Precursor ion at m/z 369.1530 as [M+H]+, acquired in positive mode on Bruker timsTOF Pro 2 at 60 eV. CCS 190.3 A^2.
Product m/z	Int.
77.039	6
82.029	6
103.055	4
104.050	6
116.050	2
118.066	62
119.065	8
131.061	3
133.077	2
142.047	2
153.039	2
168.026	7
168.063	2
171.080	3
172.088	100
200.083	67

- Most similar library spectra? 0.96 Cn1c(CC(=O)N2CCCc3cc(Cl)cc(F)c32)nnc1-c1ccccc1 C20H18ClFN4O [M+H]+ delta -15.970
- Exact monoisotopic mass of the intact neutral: 368.1449
- Formula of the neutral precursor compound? C20H18F2N4O
- Functional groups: amide, benzene ring, aryl fluoride
- Compound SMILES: C(C(=O)N1CCCc2cc(F)c(F)cc21)c1nnc(-c2ccccc2)n1C
